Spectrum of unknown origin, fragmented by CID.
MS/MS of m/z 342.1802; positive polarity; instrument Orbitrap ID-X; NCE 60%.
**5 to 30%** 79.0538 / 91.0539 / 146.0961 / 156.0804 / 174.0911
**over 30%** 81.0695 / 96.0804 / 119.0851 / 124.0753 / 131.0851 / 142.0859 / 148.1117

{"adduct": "[M+H]+", "formula": "C19H23N3O3", "smiles": "Cc1cccc2c1CCN(C(=O)C1CCC3(CC1)NC(=O)NC3=O)C2"}
